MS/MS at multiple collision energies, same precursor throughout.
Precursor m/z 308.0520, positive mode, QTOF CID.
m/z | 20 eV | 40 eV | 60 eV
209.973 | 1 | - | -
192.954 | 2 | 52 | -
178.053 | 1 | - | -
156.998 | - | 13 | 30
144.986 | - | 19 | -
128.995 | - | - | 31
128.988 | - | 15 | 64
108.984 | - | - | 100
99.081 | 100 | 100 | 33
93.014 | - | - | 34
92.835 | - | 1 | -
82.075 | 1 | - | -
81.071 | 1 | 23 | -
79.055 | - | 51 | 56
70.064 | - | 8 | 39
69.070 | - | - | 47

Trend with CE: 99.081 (C6H11O+) dominant early, 108.984 (C6H2Cl+) dominant late.
adduct: [M+H]+
fragments: 192.954 C6H3ClFO2S+, 128.988 C4H3NO2S+, 108.984 C6H2Cl+, 99.081 C6H11O+, 93.014 C6H2F+, 81.071 C6H9+, 70.064 C4H8N+, 69.070 C5H9+
formula: C12H15ClFNO3S
smiles: CC(NS(=O)(=O)c1c(F)cccc1Cl)C1CCCO1
